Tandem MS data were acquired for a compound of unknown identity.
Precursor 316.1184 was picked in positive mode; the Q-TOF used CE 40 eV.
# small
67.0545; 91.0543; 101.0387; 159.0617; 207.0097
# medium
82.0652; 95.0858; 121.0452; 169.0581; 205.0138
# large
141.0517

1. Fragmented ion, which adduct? [M+H]+
2. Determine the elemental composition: C15H19F2NO2S
3. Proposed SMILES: CC(F)(F)c1ccc(S(=O)(=O)N2CCC3CCCC32)cc1
